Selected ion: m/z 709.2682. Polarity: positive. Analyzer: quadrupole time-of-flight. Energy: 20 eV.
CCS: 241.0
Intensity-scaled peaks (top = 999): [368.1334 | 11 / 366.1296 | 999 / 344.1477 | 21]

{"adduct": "[2M+Na]+", "formula": "C17H20F3NO3", "precursor_ion": "C34H40F6N2NaO6+"}
